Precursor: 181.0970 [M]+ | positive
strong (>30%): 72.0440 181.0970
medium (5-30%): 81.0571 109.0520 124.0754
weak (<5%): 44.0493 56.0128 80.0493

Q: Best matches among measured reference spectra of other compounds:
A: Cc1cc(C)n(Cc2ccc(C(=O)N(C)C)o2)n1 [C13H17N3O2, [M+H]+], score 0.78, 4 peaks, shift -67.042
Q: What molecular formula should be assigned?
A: C9H13N2O2+
Q: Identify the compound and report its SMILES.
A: CN(C)C(=O)Oc1ccc[n+](C)c1
Q: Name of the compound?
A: pyridostigmine
Q: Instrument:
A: Orbitrap ID-X, MSn scans merged into one pseudo-MS2
Q: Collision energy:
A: NCE 20/30/40/60 merged
